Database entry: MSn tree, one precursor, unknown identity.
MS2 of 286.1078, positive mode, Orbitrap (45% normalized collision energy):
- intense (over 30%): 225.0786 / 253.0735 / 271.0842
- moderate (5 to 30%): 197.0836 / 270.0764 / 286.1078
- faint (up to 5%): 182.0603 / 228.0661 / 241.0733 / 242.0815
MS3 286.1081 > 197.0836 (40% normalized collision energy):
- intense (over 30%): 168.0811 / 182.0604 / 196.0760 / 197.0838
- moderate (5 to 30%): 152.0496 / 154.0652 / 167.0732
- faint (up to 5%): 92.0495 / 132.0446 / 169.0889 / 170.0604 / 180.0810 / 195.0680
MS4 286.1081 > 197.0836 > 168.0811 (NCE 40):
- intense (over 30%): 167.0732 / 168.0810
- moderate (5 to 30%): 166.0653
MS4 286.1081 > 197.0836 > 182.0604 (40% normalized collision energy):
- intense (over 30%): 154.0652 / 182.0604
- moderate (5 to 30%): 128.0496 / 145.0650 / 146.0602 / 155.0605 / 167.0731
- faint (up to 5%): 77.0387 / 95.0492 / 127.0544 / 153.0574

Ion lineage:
C16H16NO4+ -(C3H5O3)-> C13H11NO+ -(CHO)-> C12H10N+
C16H16NO4+ -(C3H5O3)-> C13H11NO+ -(CH3)-> C12H8NO+
Adduct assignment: [M+H]+. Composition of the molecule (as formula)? C16H15NO4. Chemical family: Benzoquinolines. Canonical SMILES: COc1cc2c(c(OC)c1O)c(=O)c1ccccc1n2C.
